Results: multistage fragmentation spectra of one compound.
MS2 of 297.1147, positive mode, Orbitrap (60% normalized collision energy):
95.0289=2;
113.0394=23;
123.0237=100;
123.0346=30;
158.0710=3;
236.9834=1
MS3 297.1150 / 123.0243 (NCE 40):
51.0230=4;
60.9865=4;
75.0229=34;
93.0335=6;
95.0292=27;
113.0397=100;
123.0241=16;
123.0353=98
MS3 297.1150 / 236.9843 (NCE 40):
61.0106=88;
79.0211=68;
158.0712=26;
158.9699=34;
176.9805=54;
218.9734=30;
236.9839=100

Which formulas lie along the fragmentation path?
C16H14FN4O+, minus C9H10N4 gives C7H4FO+
Ionization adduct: [M+H]+
Proposed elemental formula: C16H13FN4O
Annotated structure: c1c(NC(=O)c2ccc(F)cc2)cccc1-c1ncn(C)n1
